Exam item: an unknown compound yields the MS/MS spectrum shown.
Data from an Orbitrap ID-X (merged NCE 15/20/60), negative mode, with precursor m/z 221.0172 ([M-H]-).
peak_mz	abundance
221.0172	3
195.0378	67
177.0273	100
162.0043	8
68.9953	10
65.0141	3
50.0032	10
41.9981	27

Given [M-H]-, one obtains M = 221.0172 + 1.0073 = 222.0245 Da.
Neutral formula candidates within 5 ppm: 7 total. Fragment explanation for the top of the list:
C5H10N4O2S2 -0.2 ppm, 66%
C11H8FO2P -0.5 ppm, 44%
C10H4F2N2O2 +1.8 ppm, 18%
C7H5F3N2O3 -3.4 ppm, 70%
C5H10N4O2S2 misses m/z 68.9953; C7H5F3N2O3 gets it as CF3-.
Taking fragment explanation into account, C7H5F3N2O3 ranks highest (-3.4 ppm; RDBE 5).
Which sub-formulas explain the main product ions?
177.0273 C6H4F3N2O-, loss of carbon dioxide (CO2)
162.0043 C5HF3N2O-, loss of C2H3O2
68.9953 CF3-, loss of C6H4N2O3
Bond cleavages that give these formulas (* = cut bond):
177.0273 *c1cnc(OC)nc1C(F)(F)F
162.0043 *Oc1ncc(*)c(C(F)(F)F)n1
68.9953 *C(F)(F)F
The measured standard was 2-METHOXY-4-(TRIFLUOROMETHYL)PYRIMIDINE-5-CARBOXYLIC ACID (C7H5F3N2O3), SMILES COc1ncc(C(=O)O)c(C(F)(F)F)n1.
